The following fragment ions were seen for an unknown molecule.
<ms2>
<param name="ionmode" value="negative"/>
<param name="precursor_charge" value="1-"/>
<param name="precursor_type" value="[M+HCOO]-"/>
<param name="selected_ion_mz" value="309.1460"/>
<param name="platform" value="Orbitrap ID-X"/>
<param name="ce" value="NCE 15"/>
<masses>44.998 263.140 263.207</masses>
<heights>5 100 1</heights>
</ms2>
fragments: 263.140 C14H19N2O3-
neutral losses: CH2O2 (formic acid from the adduct) to 263.140
formula: C14H20N2O3
rdbe: 6
groups: amide, pyridine
smiles: CC(C)c1cc(C(=O)NC2(C)CCOC2)cc(=O)[nH]1
